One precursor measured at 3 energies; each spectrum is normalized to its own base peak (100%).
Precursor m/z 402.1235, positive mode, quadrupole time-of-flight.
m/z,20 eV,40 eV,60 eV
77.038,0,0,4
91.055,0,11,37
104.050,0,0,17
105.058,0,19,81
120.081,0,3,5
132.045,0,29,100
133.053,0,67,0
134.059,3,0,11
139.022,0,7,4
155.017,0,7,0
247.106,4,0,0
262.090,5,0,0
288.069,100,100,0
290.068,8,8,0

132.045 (C8H6NO+) becomes the base peak at high energy, while 288.069 (C15H14NO3S+) holds that role at low energy.
What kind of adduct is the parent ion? [M+H]+
Assign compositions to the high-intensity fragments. 288.069 C15H14NO3S+; 134.059 C8H8NO+; 132.045 C8H6NO+; 105.058 C7H7N+; 104.050 C7H6N+; 91.055 C7H7+
Anyone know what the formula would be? C18H19N5O4S
What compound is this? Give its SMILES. CN(c1ccc(C(=O)NCc2n[nH]c(=O)[nH]2)cc1)S(=O)(=O)c1ccc(C)cc1
